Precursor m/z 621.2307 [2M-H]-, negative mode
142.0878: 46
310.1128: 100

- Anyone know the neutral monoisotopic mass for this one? 311.1191
- Which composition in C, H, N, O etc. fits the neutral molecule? C15H21NO4S
- Which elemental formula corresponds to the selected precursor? C30H41N2O8S2-
- Label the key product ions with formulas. 310.1128 C15H20NO4S-, 142.0878 C7H12NO2-
- Give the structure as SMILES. Cc1cccc(CS(=O)(=O)NC2CCC(C(=O)O)CC2)c1
- Instrument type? Bruker timsTOF Pro 2
- CE: 20/40/60 eV combined
- CCS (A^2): 239.3
